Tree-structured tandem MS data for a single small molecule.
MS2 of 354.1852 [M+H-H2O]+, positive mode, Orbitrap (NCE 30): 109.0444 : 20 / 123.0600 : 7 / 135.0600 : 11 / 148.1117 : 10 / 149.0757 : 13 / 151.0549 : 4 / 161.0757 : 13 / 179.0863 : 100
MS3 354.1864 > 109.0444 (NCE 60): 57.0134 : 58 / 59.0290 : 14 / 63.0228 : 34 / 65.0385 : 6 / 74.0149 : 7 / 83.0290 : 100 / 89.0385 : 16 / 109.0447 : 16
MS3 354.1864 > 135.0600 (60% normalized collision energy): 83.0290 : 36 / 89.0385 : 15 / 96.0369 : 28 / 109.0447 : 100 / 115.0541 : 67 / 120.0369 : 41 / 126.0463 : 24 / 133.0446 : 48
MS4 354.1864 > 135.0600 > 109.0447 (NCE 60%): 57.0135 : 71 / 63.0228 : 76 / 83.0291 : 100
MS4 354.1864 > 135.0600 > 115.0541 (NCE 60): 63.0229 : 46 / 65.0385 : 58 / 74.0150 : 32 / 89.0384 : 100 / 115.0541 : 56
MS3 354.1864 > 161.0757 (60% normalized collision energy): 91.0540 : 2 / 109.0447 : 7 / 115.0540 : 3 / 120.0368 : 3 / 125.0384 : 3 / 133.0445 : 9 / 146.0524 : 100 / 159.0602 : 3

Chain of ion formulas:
C22H25FNO2+ -(C15H19NO2)-> C7H6F+
C22H25FNO2+ -(C13H17NO2)-> C9H8F+ -(C2H2)-> C7H6F+
C22H25FNO2+ -(C13H17NO2)-> C9H8F+ -(FH)-> C9H7+
C22H25FNO2+ -(C11H15NO2)-> C11H10F+
Molecular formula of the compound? C22H26FNO3. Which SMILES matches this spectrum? Cc1cc(C)cc(C(O)CNC(=O)C2(c3ccc(F)cc3)CCOCC2)c1.
